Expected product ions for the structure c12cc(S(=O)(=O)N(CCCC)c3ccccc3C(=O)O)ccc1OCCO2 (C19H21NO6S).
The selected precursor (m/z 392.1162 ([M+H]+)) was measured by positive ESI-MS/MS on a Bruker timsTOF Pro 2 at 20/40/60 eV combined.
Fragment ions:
107.0129; 7 [C6H3O2+] | 118.0653; 6 [C8H8N+] | 132.0448; 100 [C8H6NO+] | 134.0585; 4 [C8H8NO+] | 135.0444; 10 [C8H7O2+] | 143.0732; 5 |
150.0554; 44 [C8H8NO2+] | 158.0968; 25 [C11H12N+] | 176.1075; 50 [C11H14NO+] | 193.1103; 49 [C11H15NO2+] | 199.0065; 5 [C8H7O4S+] | 374.1058; 5 [C19H20NO5S+]
CCS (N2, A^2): 182.4
